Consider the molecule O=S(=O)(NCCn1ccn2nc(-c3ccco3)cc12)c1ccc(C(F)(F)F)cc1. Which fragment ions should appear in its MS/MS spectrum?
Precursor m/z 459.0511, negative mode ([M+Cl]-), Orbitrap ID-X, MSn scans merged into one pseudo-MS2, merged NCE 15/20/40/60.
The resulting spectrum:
79.0301,0.053;
97.0405,0.067;
115.0302,0.037 <C7H3N2->;
117.0457,0.045 <C7H5N2->;
142.0408,0.217 <C8H4N3->;
144.0564,0.057 <C8H6N3->;
172.0512,1.000 <C9H6N3O->;
423.0742,0.239 <C18H14F3N4O3S->
